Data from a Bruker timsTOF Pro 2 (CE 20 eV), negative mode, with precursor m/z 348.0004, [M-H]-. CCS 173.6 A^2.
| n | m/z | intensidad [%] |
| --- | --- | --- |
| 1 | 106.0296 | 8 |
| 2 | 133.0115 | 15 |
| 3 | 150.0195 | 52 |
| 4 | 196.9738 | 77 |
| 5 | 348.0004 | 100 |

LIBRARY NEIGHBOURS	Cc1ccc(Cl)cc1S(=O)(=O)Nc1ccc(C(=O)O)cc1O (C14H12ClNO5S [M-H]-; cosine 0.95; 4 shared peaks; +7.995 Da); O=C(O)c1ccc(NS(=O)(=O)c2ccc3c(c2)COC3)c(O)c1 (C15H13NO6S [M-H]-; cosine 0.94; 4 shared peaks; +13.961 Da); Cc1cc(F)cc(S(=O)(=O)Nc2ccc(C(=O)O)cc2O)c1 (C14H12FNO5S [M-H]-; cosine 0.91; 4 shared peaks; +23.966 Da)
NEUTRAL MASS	349.0079
CANDIDATE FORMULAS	C15H11NO5S2 (-0.5 ppm), C13H8ClF4N3S (+3.8 ppm), C23H5ClFN (-5.1 ppm), C11H10F2N3O4PS (-6.0 ppm), C7H13ClF4NO6P (-8.1 ppm); 118 CHNOPSFCl formulas within 10 ppm
FORMULA	C15H11NO5S2
GROUPS	carboxylic acid; phenol; aniline nitrogen; sulfonamide; benzene ring; thiophene
SMILES	O=C(O)c1ccc(NS(=O)(=O)c2csc3ccccc23)c(O)c1
NAME	4-(1-benzothiophene-3-sulfonamido)-3-hydroxybenzoic acid
